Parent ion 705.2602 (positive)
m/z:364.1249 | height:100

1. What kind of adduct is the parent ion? [2M+Na]+
2. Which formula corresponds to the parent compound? C16H18F3N3O2
3. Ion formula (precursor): C32H36F6N6NaO4+
4. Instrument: Bruker timsTOF Pro 2
5. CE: 40 eV
6. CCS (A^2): 250.6
